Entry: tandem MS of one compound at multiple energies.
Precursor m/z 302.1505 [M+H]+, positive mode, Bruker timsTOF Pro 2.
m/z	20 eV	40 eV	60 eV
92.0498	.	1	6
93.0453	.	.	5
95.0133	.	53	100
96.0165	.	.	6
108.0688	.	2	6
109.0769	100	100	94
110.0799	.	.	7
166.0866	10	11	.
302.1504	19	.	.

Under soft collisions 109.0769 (C6H9N2+) leads; under hard collisions 95.0133 (C5H3O2+) leads.
- Empirical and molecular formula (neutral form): C16H19N3O3
- In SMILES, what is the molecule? Cc1cc(NC(=O)C(NC(=O)c2ccco2)C(C)C)ccn1
- Name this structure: 2-[(furan-2-yl)formamido]-3-methyl-N-(2-methylpyridin-4-yl)butanamide
